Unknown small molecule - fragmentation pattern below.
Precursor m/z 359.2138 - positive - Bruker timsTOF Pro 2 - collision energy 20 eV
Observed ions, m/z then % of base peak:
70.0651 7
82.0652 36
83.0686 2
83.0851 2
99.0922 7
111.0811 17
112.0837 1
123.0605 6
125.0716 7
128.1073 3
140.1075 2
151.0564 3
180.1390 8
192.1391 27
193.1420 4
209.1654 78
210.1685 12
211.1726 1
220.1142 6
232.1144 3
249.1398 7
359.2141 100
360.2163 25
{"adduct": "[M+H]+", "formula": "C21H27FN2O2", "groups": "amide, benzene ring, piperidine, pyrrolidine, aryl fluoride", "smiles": "C(=O)(C1CC1CCC)N1CC2C(C1)C2NC(=O)CCc1ccccc1F"}
